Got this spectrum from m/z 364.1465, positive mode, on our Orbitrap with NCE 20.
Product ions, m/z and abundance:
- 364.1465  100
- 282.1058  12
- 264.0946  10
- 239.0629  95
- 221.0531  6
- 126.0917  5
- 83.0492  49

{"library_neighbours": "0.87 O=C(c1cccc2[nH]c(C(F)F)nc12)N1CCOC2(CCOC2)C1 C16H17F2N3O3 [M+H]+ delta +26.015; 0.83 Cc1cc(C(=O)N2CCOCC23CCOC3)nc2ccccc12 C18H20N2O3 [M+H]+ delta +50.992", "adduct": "[M+H]+", "formula": "C18H19F2N3O3", "fragments": "282.1058 C13H14F2N3O2+; 264.0946 C13H12F2N3O+; 221.0531 C11H7F2N2O+; 126.0917 C7H12NO+; 83.0492 C5H7O+", "smiles": "Cc1cn(-c2c(F)cccc2F)nc1C(=O)N1CCOCC12CCOC2"}
